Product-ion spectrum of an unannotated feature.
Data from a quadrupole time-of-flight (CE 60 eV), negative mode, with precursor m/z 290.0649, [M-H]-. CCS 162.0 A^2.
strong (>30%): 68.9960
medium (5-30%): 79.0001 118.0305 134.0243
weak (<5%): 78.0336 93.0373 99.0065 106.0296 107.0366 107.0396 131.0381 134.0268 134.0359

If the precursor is [M-H]-, then M = 290.0649 + 1.0073 = 291.0722 Da.
Accurate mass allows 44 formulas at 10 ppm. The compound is C12H12F3NO4 (+1.1 ppm, 6 rings plus double bonds).
Major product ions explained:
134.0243 C7H4NO2-, loss of C5H7F3O2
79.0001 C2HF2O-, loss of C10H10FNO3
78.0336 C5H4N-, loss of C7H7F3O4
68.9960 CF3-, loss of C11H11NO4
These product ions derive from O=C(CCOCC(F)(F)F)Nc1ccc2c(c1)OCO2, molecular formula C12H12F3NO4.
